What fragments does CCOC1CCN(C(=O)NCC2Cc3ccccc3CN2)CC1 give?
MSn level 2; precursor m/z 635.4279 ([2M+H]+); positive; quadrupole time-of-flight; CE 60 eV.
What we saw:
84.081|3 = C5H10N+
84.095|3
105.072|4
117.068|3
128.069|4
130.123|52 = C7H16NO+
144.078|3
146.097|8 = C10H12N+
189.103|100 = C11H13N2O+
